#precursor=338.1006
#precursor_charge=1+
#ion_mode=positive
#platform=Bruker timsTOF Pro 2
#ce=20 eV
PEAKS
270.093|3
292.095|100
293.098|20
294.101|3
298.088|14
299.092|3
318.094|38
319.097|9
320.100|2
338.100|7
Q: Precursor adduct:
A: [M+H]+
Q: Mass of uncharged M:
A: 337.0926
Q: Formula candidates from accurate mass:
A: C9H16ClF4N5O2 (+1.4 ppm), C17H14F3NO3 (+2.2 ppm), C16H16FNO6 (-8.4 ppm), C17H20ClNO2S (+8.9 ppm); 82 CHNOPSFCl formulas within 10 ppm
Q: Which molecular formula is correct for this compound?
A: C17H14F3NO3
Q: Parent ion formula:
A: C17H15F3NO3+
Q: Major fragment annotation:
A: 318.094 C17H14F2NO3+; 298.088 C17H13FNO3+; 292.095 C16H13F3NO+
Q: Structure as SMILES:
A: O=C(O)Cc1cccc(NC(=O)Cc2ccccc2C(F)(F)F)c1
